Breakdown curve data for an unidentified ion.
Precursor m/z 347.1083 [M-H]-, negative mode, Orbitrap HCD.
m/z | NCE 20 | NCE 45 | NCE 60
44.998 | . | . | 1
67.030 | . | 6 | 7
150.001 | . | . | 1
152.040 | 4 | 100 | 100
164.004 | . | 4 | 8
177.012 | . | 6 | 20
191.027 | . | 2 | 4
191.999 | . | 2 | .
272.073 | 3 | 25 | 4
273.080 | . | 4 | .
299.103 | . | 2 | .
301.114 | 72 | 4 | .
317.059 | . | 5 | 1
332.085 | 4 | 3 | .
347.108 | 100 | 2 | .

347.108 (C17H19N2O4S-) rules the low-energy spectrum, and 152.040 (C7H8N2S-) rules the high-energy one.
Question: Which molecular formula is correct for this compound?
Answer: C17H20N2O4S
Question: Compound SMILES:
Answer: COc1cc(C(=O)Nc2nc3c(s2)CCCC3)cc(OC)c1OC
